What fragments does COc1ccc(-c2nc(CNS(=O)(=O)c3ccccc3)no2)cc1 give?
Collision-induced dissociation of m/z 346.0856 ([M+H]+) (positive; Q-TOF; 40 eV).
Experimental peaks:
up to 5%: 107.050; 156.045; 228.054
5 to 30%: 159.069
over 30%: 77.039; 128.050; 135.045; 141.001
Collision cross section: 177.6
